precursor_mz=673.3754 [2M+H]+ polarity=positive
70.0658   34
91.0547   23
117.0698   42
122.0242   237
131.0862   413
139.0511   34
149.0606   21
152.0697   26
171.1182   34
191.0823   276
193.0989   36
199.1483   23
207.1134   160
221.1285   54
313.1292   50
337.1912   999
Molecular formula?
C21H24N2O2
Annotate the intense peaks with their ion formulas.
337.1912 C21H25N2O2+; 191.0823 C10H11N2O2+; 131.0862 C10H11+
Name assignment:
4-{2-[(1,2,3,4-tetrahydronaphthalen-1-yl)methyl]pyrrolidine-1-carbonyl}-1,2-dihydropyridin-2-one
Deduced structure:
O=C(c1cc[nH]c(=O)c1)N1CCCC1CC1CCCc2ccccc21
MS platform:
Bruker timsTOF Pro 2
CE:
60 eV
CCS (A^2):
252.9
